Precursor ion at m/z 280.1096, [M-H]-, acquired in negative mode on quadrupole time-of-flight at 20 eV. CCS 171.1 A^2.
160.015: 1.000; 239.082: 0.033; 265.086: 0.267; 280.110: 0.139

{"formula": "C16H15N3O2", "neutral_losses": "CH3 (a methyl radical) to 265.086", "groups": "amide, benzene ring, pyridine", "smiles": "Cc1noc2ncc(NC(=O)C(C)c3ccccc3)cc12"}
